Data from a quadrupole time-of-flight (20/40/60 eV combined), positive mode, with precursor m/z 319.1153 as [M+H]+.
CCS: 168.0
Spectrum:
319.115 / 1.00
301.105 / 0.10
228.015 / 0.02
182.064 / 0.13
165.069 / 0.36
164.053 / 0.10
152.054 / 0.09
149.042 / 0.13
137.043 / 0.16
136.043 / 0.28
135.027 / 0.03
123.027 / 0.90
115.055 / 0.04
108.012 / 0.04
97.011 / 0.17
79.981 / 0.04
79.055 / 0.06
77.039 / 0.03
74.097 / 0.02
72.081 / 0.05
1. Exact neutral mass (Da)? 318.1072
2. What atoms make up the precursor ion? C13H23N2O3S2+
3. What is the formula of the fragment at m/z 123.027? C7H7S+
4. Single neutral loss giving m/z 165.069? C8H10OS
5. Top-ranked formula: C13H22N2O3S2
6. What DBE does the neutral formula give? 4
7. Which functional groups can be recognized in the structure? alcohol; sulfonamide; pyrrolidine; thiophene
8. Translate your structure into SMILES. CCN(CC)S(=O)(=O)N1CC(CO)C(c2ccsc2)C1
